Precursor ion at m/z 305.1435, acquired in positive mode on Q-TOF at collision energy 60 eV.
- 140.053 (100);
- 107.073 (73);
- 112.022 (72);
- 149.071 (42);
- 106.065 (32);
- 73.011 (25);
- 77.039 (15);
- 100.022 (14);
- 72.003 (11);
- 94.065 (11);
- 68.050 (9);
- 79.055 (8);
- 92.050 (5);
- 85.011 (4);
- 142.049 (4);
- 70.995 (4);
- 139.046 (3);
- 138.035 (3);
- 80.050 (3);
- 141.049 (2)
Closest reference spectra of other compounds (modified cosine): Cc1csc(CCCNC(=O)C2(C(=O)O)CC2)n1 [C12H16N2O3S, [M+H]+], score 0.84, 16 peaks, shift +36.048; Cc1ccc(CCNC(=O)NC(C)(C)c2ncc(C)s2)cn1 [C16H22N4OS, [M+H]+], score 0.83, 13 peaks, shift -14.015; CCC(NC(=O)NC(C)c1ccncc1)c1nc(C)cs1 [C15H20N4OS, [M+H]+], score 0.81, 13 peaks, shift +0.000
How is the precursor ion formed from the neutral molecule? [M+H]+
Molecule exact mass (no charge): 304.1358
Formula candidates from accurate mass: C9H19F3N4O4 (+1.3 ppm), C15H20N4OS (+1.5 ppm), C11H20N4O6 (-6.8 ppm), C7H19ClF2N8O (+7.8 ppm); 31 CHNOPSFCl formulas within 10 ppm
What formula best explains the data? C15H20N4OS
Formula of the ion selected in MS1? C15H21N4OS+
Identify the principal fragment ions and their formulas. 149.071 C8H9N2O+, 140.053 C7H10NS+, 112.022 C5H6NS+, 107.073 C7H9N+, 106.065 C7H8N+, 100.022 C4H6NS+, 94.065 C6H8N+, 77.039 C6H5+
Rings/DBs: 8
Proposed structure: CCC(NC(=O)NCc1ccc(C)nc1)c1nc(C)cs1
